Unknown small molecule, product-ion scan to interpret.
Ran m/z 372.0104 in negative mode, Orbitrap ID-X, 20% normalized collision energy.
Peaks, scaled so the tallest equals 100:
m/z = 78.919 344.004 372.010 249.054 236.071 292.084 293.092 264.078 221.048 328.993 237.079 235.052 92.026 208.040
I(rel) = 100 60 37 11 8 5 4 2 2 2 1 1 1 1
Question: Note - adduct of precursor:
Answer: [M-H]-
Question: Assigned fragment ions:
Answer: 293.092 C15H11N5O2-; 292.084 C15H10N5O2-; 78.919 Br-
Question: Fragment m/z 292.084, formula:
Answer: C15H10N5O2-
Question: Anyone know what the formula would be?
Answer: C15H12BrN5O2
Question: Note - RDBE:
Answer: 12
Question: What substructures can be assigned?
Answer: amide; methoxy; benzene ring; aryl bromide
Question: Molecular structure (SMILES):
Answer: COc1ccc(Br)c(C(=O)Nc2cccc(-c3nn[nH]n3)c2)c1
